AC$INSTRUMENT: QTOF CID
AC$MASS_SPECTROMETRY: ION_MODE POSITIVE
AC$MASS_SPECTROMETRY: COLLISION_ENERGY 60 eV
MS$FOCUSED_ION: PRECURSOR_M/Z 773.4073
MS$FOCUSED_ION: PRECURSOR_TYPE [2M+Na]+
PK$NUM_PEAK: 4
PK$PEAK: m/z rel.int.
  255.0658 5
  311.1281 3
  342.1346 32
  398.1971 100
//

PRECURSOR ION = C38H52F2N10NaO4+
FORMULA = C19H26FN5O2
SMILES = c1(C(=O)NCC(c2ccc(F)cc2)N2CCOCC2)ncn(C(C)(C)C)n1
NAME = 1-tert-butyl-N-[2-(4-fluorophenyl)-2-(morpholin-4-yl)ethyl]-1H-1,2,4-triazole-3-carboxamide
